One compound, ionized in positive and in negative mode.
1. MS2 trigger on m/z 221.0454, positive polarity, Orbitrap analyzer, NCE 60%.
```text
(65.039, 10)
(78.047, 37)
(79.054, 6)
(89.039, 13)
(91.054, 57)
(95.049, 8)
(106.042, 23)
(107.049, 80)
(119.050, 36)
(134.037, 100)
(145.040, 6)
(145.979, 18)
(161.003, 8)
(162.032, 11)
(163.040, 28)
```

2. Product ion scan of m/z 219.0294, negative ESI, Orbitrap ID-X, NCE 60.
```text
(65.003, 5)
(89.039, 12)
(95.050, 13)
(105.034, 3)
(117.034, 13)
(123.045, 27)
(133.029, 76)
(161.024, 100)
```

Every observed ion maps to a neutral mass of 220.0381 from 221.0454 as [M+H]+, 220.0367 from 219.0294 as [M-H]-.
1. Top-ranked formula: C11H8O5
2. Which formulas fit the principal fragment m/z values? from the [M+H]+ precursor, 163.040 C9H7O3+, 162.032 C9H6O3+, 134.037 C8H6O2+, 119.050 C8H7O+
3. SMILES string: O=C(O)COc1ccc2ccc(=O)oc2c1
